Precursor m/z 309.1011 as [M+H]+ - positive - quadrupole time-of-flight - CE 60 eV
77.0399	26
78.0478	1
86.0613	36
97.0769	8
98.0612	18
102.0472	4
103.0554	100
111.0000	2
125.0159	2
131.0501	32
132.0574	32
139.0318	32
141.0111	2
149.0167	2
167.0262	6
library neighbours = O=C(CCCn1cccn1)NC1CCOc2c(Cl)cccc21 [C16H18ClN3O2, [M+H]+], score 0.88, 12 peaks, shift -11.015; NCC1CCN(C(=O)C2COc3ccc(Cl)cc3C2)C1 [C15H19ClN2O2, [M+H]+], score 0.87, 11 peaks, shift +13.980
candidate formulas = C8H17ClN8OS (+1.2 ppm), C15H17ClN2O3 (+3.4 ppm), C15H17ClF4 (-5.4 ppm); 58 CHNOPSFCl formulas within 10 ppm
formula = C15H17ClN2O3
fragments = 139.0318 C8H8Cl+, 103.0554 C8H7+, 86.0613 C4H8NO+
rdbe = 8
name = 1-(6-chloro-3,4-dihydro-2H-1-benzopyran-3-carbonyl)-1,4-diazepan-5-one
smiles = O1CC(C(=O)N2CCNC(=O)CC2)Cc2cc(Cl)ccc21
